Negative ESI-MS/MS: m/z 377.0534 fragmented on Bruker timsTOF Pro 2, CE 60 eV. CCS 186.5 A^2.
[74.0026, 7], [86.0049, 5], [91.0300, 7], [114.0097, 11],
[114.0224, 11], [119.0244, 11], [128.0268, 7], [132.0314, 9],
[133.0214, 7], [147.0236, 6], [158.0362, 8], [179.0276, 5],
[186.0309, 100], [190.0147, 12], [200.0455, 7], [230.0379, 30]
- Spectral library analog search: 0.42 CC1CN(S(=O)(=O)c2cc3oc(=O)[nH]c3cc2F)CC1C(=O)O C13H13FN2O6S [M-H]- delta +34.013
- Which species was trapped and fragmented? [M-H]-
- Which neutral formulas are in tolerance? C13H13F3N4O4S (-0.8 ppm), C12H16Cl2N6O4 (-0.9 ppm), C9H15ClF3N6O3P (+6.1 ppm), C16H15F4O4P (-9.9 ppm); 185 CHNOPSFCl formulas within 10 ppm
- Elemental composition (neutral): C13H13F3N4O4S
- Precursor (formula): C13H12F3N4O4S-
- Major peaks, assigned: 200.0455 C10H6N3O2-, 186.0309 C9H4N3O2-, 158.0362 C8H4N3O-, 119.0244 C6H3N2O-, 91.0300 C5H3N2-
- 2D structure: CN1CCC(c2nc(-c3ccnc(OCC(F)(F)F)c3)no2)S1(=O)=O
- What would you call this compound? 2-methyl-5-{3-[2-(2,2,2-trifluoroethoxy)pyridin-4-yl]-1,2,4-oxadiazol-5-yl}-1lambda6,2-thiazolidine-1,1-dione
